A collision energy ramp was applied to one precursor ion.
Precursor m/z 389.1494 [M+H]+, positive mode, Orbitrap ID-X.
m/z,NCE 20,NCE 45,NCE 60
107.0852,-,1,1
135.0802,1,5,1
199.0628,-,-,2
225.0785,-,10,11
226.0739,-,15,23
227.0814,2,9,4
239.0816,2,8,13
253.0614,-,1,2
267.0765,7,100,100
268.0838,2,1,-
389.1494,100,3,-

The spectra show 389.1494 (C23H21N2O4+) as the strongest signal at low energy, with 267.0765 (C15H11N2O3+) taking its place at high energy.
FRAGMENTS	267.0765 C15H11N2O3+; 239.0816 C14H11N2O2+; 226.0739 C13H10N2O2+; 225.0785 C14H11NO2+
FORMULA	C23H20N2O4
SMILES	CCc1ccc(OCC(=O)Nc2ccc(-c3nc4ccccc4o3)c(O)c2)cc1
